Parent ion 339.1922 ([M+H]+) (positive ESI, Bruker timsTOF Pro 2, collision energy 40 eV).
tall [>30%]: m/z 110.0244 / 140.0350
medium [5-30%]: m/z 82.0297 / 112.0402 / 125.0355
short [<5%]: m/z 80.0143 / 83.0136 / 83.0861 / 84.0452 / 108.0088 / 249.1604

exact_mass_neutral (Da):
338.1842
Anyone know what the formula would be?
C17H26N2O5
Any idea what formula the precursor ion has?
C17H27N2O5+
Exercise: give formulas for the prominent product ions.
249.1604 C14H21N2O2+; 140.0350 C6H6NO3+; 125.0355 C5H5N2O2+; 112.0402 C5H6NO2+; 110.0244 C5H4NO2+; 82.0297 C4H4NO+
Q: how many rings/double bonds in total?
6
Compound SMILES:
c1nc(C(=O)OC)c(COCC(=O)NCC2(C)CCCCCC2)o1
